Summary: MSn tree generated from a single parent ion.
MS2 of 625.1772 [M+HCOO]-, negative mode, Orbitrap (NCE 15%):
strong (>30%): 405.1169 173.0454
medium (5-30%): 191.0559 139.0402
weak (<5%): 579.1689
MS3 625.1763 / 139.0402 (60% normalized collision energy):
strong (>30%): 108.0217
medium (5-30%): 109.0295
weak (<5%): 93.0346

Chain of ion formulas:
C28H33O16-, minus C21H26O13 gives C7H7O3-
Formula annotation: C27H32O14. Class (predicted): Organic oxygen compounds > Organooxygen compounds > Carbohydrates and carbohydrate conjugates. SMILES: O=C(OCC1OC(Oc2ccc(O)cc2COC(=O)C2(O)C(O)CCC(O)C2O)C(O)C(O)C1O)c1ccccc1.
